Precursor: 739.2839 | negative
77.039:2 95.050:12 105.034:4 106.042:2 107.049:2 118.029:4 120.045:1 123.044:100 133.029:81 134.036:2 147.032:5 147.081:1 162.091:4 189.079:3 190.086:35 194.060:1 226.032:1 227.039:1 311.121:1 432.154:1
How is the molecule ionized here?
[M-H]-
Which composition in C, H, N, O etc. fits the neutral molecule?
C37H48N4O8S2
Top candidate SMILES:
CCCCC1(CCCC)CN(c2ccccc2)c2cc(SC)c(OCC(=O)NC(C(=O)NC(CC)C(=O)O)c3ccc(O)cc3)cc2S(=O)(=O)N1
Putative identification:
Odevixibat
MS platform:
Orbitrap ID-X
Which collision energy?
60% (normalized)
